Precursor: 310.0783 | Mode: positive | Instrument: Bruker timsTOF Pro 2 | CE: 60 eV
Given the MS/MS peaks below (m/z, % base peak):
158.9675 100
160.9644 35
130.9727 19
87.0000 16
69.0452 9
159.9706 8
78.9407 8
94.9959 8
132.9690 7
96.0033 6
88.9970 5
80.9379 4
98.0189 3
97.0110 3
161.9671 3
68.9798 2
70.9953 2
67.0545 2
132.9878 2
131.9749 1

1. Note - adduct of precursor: [M+H]+
2. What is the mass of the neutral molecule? 309.0703
3. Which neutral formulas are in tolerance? C14H16ClN3OS (+2.5 ppm), C12H15N5OS2 (-2.5 ppm), C15H14F2NO2P (-6.5 ppm), C16H14ClF2NO (-7.0 ppm); 62 CHNOPSFCl formulas within 10 ppm
4. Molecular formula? C14H16ClN3OS
5. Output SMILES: Cc1csc(C(=O)NC2CC(Cn3ccnc3)C2)c1Cl
